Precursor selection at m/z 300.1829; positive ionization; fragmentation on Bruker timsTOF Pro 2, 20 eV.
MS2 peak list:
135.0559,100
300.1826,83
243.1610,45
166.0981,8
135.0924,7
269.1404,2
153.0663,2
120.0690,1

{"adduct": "[M+H]+", "fragments": "166.0981 C8H12N3O+, 135.0924 C8H11N2+, 135.0559 C7H7N2O+", "formula": "C16H21N5O", "groups": "amide, imidazole, pyrimidine", "smiles": "CC(C)c1ncc(CN(C)C(=O)c2cn3c(n2)CCC3)cn1"}
